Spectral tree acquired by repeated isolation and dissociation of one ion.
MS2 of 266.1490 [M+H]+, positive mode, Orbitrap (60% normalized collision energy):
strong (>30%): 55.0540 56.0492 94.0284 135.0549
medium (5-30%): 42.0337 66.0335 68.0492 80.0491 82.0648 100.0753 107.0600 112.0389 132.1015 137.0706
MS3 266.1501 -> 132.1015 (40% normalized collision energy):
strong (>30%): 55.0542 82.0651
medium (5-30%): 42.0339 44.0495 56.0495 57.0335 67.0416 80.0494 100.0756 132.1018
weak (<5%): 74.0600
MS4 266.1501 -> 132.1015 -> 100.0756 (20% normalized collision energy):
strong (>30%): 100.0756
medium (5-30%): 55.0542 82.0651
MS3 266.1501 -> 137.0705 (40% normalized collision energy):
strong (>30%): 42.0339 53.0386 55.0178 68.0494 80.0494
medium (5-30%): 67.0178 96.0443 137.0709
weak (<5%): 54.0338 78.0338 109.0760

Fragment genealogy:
C13H20N3O3+ -(C7H6N2O)-> C6H14NO2+ -(CH4O)-> C5H10NO+
C13H20N3O3+ -(C6H11NO2)-> C7H9N2O+
FORMULA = C13H19N3O3
SMILES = COC1CC(CO)N(C(=O)c2cnc(C)nc2C)C1
